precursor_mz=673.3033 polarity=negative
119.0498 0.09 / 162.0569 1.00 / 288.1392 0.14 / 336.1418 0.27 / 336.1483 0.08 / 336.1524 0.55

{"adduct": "[2M-H]-", "formula": "C18H19N5O2", "rdbe": "12", "groups": "phenol, urea, benzene ring, pyridine, pyrazole", "smiles": "CC(NC(=O)Nc1cnn(Cc2ccccn2)c1)c1cccc(O)c1", "name": "1-[1-(3-hydroxyphenyl)ethyl]-3-{1-[(pyridin-2-yl)methyl]-1H-pyrazol-4-yl}urea", "instrument": "Bruker timsTOF Pro 2", "collision_energy": "40 eV", "ccs": "246.6"}
